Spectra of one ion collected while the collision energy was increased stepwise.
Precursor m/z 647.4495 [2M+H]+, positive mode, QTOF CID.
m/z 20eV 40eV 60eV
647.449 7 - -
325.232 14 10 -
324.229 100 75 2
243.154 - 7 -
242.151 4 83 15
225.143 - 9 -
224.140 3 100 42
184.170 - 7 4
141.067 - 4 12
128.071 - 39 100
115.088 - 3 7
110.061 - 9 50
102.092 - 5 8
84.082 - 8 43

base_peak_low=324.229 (C17H30N3O3+); base_peak_high=128.071 (C6H10NO2+)
{"fragments": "324.229 C17H30N3O3+, 242.151 C11H20N3O3+, 224.140 C11H18N3O2+, 141.067 C6H9N2O2+, 128.071 C6H10NO2+, 110.061 C6H8NO+, 84.082 C5H10N+", "formula": "C17H29N3O3", "smiles": "O=C1CC(CNC(=O)N2CCC(OC3CCCCC3)CC2)CN1"}
